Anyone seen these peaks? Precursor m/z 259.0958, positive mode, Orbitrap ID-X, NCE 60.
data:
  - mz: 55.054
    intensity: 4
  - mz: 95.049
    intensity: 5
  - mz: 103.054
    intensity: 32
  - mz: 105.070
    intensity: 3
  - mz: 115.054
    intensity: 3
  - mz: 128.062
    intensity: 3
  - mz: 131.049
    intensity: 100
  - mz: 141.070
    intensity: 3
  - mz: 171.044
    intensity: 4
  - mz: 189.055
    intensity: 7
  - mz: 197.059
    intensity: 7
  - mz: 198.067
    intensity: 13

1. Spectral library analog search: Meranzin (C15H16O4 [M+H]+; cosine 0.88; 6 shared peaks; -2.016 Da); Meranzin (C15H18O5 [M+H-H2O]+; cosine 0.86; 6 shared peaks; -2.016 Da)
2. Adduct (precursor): [M+H]+
3. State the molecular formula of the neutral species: C15H14O4
4. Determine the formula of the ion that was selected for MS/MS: C15H15O4+
5. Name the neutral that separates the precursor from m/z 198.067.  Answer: C2H5O2
6. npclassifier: Shikimates and Phenylpropanoids; Coumarins; Simple coumarins
7. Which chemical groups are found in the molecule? ketone; methoxy; benzene ring
8. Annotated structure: C=C(C)C(=O)Cc1c(OC)ccc2ccc(=O)oc12
9. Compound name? Murrayone
10. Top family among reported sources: Rutaceae
